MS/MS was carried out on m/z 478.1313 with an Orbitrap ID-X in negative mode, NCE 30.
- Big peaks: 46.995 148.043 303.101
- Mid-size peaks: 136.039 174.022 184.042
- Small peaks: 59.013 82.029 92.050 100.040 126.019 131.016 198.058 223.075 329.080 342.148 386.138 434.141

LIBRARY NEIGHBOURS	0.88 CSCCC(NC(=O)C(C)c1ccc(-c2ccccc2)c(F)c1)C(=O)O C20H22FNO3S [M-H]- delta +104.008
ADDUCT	[M-H]-
CANDIDATE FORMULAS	C18H20F2N9O3P (-1.9 ppm), C22H21N7O4S (+2.1 ppm), C26H25NO6S (-3.5 ppm), C25H25F4NS2 (+4.4 ppm), C21H25N3O8S (+4.9 ppm); 159 CHNOPSFCl formulas within 5 ppm
FORMULA	C26H25NO6S
CLASS	Organoheterocyclic compounds / Benzofurans
SMILES	CSCCC(NC(=O)Cc1c(C)c2cc3c(-c4ccc(C)cc4)coc3cc2oc1=O)C(=O)O
NAME	EiM07-29218
